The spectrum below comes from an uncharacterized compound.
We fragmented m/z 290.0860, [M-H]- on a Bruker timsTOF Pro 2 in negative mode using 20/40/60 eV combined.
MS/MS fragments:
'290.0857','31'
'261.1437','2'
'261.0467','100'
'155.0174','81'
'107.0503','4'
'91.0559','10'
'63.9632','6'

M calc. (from [M-H]-): 290.0860 + 1.0073 = 291.0933 Da
31 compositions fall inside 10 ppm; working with C15H17NO3S (+1.2 ppm; RDBE 8).
Observed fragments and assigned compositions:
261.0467 C13H11NO3S-, loss of C2H5
155.0174 C7H7O2S-, loss of C8H9NO
107.0503 C7H7O-, loss of C8H9NO2S
91.0559 C7H7-, loss of C8H9NO3S
63.9632 O2S-, loss of C15H16NO
Substructure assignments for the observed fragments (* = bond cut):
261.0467 *Oc1ccc(NS(=O)(=O)c2cccc(C)c2)cc1
155.0174 *S(=O)(=O)c1cccc(C)c1
107.0503 *COc1ccc(*)cc1
91.0559 *c1cccc(C)c1
This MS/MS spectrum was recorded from c1ccc(S(=O)(=O)Nc2ccc(OCC)cc2)cc1C, which has the formula C15H17NO3S.
